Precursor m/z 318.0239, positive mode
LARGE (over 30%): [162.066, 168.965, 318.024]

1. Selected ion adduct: [M+H]+
2. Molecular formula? C14H12BrN3O
3. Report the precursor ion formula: C14H13BrN3O+
4. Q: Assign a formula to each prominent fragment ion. 168.965 C7H6Br+; 162.066 C8H8N3O+
5. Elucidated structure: Brc1ccc(CNc2cc(-c3ccco3)[nH]n2)cc1
6. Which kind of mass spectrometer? Orbitrap ID-X
7. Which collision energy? 20% (normalized)
